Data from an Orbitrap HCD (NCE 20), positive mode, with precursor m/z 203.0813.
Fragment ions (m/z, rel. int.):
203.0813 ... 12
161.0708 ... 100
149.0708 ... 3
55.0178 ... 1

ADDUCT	[M+H-H2O]+
CANDIDATE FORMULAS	C9H14F2N2S (+0.1 ppm), C11H12N2O3 (-0.9 ppm), C6H13ClN6O (+3.0 ppm), C6H12F4N2O2 (+5.0 ppm)
FORMULA	C11H12N2O3
FRAGMENTS	161.0708 C9H9N2O+
GROUPS	carboxylic acid; benzene ring; imidazole
SMILES	Cn1c(=O)n(CCC(=O)O)c2ccccc21
